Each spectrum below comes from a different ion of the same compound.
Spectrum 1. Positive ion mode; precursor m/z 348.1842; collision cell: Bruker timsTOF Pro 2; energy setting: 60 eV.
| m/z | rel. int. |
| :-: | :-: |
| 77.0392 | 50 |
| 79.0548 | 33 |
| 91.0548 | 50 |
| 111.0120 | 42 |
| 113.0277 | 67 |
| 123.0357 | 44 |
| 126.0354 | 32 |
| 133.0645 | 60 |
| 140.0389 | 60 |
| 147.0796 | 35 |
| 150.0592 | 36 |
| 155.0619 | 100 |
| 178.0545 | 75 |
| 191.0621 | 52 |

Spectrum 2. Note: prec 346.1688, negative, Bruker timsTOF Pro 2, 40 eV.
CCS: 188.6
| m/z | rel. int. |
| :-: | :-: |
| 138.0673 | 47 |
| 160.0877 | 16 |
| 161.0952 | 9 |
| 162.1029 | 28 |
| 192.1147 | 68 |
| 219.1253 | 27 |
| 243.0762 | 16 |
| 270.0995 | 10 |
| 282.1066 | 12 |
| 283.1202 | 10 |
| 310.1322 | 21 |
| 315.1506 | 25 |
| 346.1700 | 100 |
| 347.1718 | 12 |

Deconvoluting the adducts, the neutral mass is 347.1769 from 348.1842 as [M+H]+, 347.1761 from 346.1688 as [M-H]-.
What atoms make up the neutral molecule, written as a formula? C17H22FN5O2
MS2 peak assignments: from the [M-H]- precursor, 315.1506 C16H18FN5O-; 219.1253 C11H15N4O-; 192.1147 C10H14N3O-; 162.1029 C9H12N3-; 138.0673 C6H8N3O-
Give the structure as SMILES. O(C)c1ccc(F)c(N2CC(c3nc(COC)n[nH]3)C(C3CC3)C2)n1
